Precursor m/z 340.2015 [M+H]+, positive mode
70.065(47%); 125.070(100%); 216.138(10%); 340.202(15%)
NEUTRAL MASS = 339.1947
FORMULA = C20H25N3O2
PRECURSOR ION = C20H26N3O2+
FRAGMENTS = 216.138 C14H18NO+, 125.070 C6H9N2O+, 70.065 C4H8N+
DIAGNOSTIC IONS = 70.065 = pyrrolinium (proline/pyrrolidine immonium)
SMILES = Cc1cccc(CCC(=O)N2CCC(Oc3cc(C)nc(C)n3)C2)c1
INSTRUMENT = Orbitrap ID-X
COLLISION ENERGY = 20% (normalized)
